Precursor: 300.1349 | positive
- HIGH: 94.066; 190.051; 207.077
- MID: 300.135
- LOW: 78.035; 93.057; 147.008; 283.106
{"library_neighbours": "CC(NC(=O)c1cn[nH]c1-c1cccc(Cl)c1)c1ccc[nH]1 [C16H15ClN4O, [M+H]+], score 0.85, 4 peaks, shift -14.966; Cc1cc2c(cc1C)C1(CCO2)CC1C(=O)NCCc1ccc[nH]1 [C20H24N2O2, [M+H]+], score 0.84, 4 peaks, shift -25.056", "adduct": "[M+H]+", "formula": "C16H17N3O3", "neutral_losses": "H3N (ammonia) to 283.106", "smiles": "c1(C(=O)NCCc2ccc[nH]2)ccc2c(c1)C(=O)NCCO2", "instrument": "Bruker timsTOF Pro 2", "collision_energy": "20 eV", "ccs": "175.4"}
